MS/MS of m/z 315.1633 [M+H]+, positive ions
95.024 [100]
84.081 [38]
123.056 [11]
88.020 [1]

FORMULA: C14H20F2N4O2
PRECURSOR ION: C14H21F2N4O2+
SMILES: CCn1nccc1C(=O)N1CCCCC1C(=O)NCC(F)F
INSTRUMENT: Bruker timsTOF Pro 2
COLLISION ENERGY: 60 eV
CCS: 170.1
